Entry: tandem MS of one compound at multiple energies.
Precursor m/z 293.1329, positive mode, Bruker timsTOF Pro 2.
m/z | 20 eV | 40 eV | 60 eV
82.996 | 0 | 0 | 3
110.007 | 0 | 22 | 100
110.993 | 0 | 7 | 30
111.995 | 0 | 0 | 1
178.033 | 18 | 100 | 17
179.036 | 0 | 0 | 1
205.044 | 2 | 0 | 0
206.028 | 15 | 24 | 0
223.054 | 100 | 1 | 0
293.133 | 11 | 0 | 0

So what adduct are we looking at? [M+H]+
Which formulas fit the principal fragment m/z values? 223.054 C10H11N2O2S+; 206.028 C10H8NO2S+; 178.033 C9H8NOS+
What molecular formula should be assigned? C15H20N2O2S
SMILES: c1(-c2ccsc2)nc(CC(=O)NC(C)(C)CC)c(C)o1
Which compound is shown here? 2-[5-methyl-2-(thiophen-3-yl)-1,3-oxazol-4-yl]-N-(2-methylbutan-2-yl)acetamide
